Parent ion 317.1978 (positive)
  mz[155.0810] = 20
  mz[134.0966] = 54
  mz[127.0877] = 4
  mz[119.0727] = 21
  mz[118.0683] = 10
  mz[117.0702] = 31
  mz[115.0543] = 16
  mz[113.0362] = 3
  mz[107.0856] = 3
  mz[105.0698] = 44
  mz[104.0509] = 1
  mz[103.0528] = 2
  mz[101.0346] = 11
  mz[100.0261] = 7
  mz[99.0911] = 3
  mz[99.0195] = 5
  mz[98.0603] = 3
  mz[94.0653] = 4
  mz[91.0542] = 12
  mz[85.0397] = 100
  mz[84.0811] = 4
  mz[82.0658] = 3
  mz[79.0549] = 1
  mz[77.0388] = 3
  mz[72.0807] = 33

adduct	[M+H]+
neutral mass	316.1899
formula	C17H24N4O2
smiles	C1Cc2ccccc2CN1C(C)(C)CNC(=O)C1CNC(=O)N1
instrument	Bruker timsTOF Pro 2
collision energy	60 eV
ccs	178.3
